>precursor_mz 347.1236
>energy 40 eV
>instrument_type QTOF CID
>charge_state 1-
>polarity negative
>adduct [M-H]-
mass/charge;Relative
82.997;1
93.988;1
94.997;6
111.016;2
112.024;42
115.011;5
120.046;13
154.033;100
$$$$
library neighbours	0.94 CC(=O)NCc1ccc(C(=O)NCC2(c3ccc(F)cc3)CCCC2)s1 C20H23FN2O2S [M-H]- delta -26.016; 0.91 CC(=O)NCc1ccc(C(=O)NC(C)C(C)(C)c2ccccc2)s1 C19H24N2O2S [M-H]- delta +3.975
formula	C18H21FN2O2S
smiles	C(NC(C)=O)c1ccc(C(=O)NCC(C)(C)c2ccc(F)cc2)s1
name	5-(acetamidomethyl)-N-[2-(4-fluorophenyl)-2-methylpropyl]thiophene-2-carboxamide
